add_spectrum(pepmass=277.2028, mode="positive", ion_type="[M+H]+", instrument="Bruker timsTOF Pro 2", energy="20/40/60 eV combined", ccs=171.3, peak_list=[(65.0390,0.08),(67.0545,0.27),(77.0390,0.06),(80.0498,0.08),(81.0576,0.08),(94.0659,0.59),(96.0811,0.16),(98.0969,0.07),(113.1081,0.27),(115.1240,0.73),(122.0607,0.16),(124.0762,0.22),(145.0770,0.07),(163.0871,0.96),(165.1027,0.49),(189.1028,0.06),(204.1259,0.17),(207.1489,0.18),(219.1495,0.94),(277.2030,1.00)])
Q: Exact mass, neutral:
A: 276.1950
Q: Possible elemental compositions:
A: C15H24N4O (+1.9 ppm), C12H25FN4O2 (-2.3 ppm), C14H28O5 (+6.7 ppm); 7 CHNOPSFCl formulas within 10 ppm
Q: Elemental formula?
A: C15H24N4O
Q: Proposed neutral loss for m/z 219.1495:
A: C2H6N2
Q: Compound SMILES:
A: Cc1ncc(C(=O)N2CC(C)NC(C)C2)c(C(C)C)n1
